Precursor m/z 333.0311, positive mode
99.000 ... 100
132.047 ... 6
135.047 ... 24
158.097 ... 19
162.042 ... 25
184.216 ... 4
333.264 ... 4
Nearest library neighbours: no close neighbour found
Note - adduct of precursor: [M+H]+
Which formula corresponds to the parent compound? C12H13ClN2O5S
Groups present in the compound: carboxylic acid, amide, sulfonamide, benzene ring, pyrrolidine, aryl chloride
In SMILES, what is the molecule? C(N)(=O)C1CCCN1S(=O)(=O)c1ccc(C(=O)O)c(Cl)c1
MS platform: Bruker timsTOF Pro 2
CE: 60 eV
CCS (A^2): 181.2
